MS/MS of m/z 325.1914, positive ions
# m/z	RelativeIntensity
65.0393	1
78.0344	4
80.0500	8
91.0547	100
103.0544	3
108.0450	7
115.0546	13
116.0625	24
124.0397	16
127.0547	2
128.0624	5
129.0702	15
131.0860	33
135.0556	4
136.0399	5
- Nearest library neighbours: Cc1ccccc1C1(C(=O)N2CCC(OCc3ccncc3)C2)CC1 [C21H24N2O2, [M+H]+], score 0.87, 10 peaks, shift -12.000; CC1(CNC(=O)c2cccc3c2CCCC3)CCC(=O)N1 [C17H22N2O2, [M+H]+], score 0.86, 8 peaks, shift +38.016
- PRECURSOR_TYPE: [M+H]+
- State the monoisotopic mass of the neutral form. 324.1838
- What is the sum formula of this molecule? C20H24N2O2
- Main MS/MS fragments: 131.0860 C10H11+; 129.0702 C10H9+; 124.0397 C6H6NO2+; 116.0625 C9H8+; 91.0547 C7H7+
- Number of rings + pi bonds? 10
- What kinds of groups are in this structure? carboxylic acid, tertiary amine, benzene ring, pyridine
- Best-matching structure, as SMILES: CCCN(Cc1ncccc1C(=O)O)C1CCc2ccccc2C1
- MS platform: Bruker timsTOF Pro 2
- Collision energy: 60 eV
- CCS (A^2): 176.9
